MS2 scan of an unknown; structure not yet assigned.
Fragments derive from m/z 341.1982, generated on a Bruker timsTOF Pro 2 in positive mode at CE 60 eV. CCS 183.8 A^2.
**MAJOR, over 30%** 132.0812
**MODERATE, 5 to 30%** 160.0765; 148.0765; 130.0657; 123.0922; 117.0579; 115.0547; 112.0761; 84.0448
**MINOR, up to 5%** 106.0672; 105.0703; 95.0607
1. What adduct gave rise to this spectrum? [M+H]+
2. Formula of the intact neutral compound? C19H24N4O2
3. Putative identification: N-[3-(4-methyl-1H-pyrazol-1-yl)propyl]-3-(2-oxo-1,2,3,4-tetrahydroquinolin-1-yl)propanamide
4. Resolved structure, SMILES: Cc1cnn(CCCNC(=O)CCN2C(=O)CCc3ccccc32)c1
